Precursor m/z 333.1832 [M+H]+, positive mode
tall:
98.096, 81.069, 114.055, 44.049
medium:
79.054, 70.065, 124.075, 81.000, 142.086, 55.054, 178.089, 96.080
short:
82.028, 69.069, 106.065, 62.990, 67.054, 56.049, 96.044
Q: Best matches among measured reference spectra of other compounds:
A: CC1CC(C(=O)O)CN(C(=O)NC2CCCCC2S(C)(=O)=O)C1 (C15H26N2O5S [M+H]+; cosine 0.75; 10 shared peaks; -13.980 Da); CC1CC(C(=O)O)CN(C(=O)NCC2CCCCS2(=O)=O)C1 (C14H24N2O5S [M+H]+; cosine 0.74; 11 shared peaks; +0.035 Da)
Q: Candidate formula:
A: C15H28N2O4S
Q: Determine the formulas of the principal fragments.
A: 98.096 C6H12N+; 81.069 C6H9+; 44.049 C2H6N+
Q: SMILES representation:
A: CS(=O)(=O)C1CCCN(C(=O)NCCC2CCOCC2)CC1
Q: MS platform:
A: Orbitrap ID-X
Q: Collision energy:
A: 60% (normalized)
